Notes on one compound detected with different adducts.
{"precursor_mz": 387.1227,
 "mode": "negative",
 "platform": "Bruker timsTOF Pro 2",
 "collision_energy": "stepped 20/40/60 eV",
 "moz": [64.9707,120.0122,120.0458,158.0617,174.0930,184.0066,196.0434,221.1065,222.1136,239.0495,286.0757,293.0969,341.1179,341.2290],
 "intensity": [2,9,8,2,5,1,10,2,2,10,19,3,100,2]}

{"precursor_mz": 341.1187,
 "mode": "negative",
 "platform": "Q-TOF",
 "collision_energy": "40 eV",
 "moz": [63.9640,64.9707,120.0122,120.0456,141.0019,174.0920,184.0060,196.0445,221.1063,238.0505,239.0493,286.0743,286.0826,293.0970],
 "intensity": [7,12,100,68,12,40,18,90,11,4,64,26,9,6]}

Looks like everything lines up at 342.1245 from 387.1227 as [M+HCOO]-, 342.1260 from 341.1187 as [M-H]- neutral.
Formula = C15H22N2O5S
Fragments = from the [M+HCOO]- precursor, 341.1179 C15H21N2O5S-, 286.0757 C12H16NO5S-, 239.0495 C10H11N2O3S-, 196.0434 C9H10NO2S-, 120.0122 C3H6NO2S-
Smiles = C=CCNS(=O)(=O)c1cccc(C(=O)NCC(C)(CO)CO)c1
Name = N-[3-hydroxy-2-(hydroxymethyl)-2-methylpropyl]-3-[(prop-2-en-1-yl)sulfamoyl]benzamide
